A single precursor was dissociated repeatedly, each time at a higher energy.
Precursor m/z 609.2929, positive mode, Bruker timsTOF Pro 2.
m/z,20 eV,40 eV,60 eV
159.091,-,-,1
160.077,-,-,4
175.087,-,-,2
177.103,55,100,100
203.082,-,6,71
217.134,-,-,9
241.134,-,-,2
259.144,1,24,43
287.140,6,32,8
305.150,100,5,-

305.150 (C16H21N2O4+) rules the low-energy spectrum, and 177.103 (C10H13N2O+) rules the high-energy one.
Question: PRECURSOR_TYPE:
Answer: [2M+H]+
Question: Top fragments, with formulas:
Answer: 305.150 C16H21N2O4+; 287.140 C16H19N2O3+; 259.144 C15H19N2O2+; 203.082 C11H11N2O2+; 177.103 C10H13N2O+
Question: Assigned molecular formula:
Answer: C16H20N2O4
Question: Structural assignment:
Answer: CC(C)(CC(=O)Nc1cccc(N2CCCC2=O)c1)C(=O)O
Question: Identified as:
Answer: 2,2-dimethyl-3-{[3-(2-oxopyrrolidin-1-yl)phenyl]carbamoyl}propanoic acid
